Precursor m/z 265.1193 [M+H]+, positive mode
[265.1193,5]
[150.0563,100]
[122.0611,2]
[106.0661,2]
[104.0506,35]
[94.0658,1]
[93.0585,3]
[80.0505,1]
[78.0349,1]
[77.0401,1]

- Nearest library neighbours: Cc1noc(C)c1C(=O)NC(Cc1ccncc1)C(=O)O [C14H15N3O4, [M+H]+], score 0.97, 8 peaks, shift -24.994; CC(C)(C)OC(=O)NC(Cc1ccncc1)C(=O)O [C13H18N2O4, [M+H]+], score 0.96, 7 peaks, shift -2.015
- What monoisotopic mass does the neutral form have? 264.1110
- Candidate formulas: C12H21ClO4 (-3.1 ppm), C13H16N2O4 (+3.8 ppm), C11H13FN6O (-5.5 ppm), C13H16F4O (-6.5 ppm), C14H17FN2S (+9.0 ppm); 18 CHNOPSFCl formulas within 10 ppm
- Best-fit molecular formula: C13H16N2O4
- Fragment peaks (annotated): 150.0563 C8H8NO2+, 104.0506 C7H6N+
- Common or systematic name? 2-[(oxolan-3-yl)formamido]-3-(pyridin-4-yl)propanoic acid
- Canonical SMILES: O=C(NC(Cc1ccncc1)C(=O)O)C1CCOC1
- Which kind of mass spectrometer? Bruker timsTOF Pro 2
- Energy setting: stepped 20/40/60 eV
